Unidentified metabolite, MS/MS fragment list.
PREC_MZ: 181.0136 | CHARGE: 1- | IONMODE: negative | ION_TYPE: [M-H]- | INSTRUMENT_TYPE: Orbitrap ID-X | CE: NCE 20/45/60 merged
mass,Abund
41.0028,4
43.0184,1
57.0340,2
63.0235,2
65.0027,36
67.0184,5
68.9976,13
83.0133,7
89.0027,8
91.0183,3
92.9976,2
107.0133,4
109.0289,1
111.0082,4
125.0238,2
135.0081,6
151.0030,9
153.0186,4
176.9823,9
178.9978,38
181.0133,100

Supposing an [M-H]- ion, M works out to 181.0136 + 1.0073 = 182.0209 Da.
5 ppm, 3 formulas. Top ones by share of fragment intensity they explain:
C6H8F2O2S -2.4 ppm, 90%
C8H6O5 -3.6 ppm, 94%
C9H7FOS +3.9 ppm, 39%
Fragment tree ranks C8H6O5 first (-3.6 ppm, RDBE 6).
Given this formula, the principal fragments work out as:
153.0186 C7H5O4-, loss of carbon monoxide (CO)
151.0030 C7H3O4-, loss of formaldehyde (CH2O)
135.0081 C7H3O3-, loss of CH2O2
107.0133 C6H3O2-, loss of C2H2O3
89.0027 C6HO-, loss of C2H4O4
Annotated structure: 2,4,6-Trihydroxyisophthalaldehyde (C8H6O5), O=Cc1c(O)cc(O)c(C=O)c1O
Which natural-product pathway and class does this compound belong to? Polyketides / Phloroglucinols
